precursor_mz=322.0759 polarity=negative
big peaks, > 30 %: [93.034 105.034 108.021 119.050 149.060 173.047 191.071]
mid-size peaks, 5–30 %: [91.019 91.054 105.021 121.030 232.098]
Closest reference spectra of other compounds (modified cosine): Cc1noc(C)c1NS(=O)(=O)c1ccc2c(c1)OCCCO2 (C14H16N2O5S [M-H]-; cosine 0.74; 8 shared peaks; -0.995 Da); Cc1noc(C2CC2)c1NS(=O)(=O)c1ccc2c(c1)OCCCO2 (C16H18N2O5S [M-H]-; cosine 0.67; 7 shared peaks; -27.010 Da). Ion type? [M-H]-. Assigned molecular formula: C15H17NO5S. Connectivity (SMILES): O=C(NC1(C(=O)O)CCSC1)c1ccc2c(c1)OCCCO2. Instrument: Bruker timsTOF Pro 2. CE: 60 eV. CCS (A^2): 182.6.
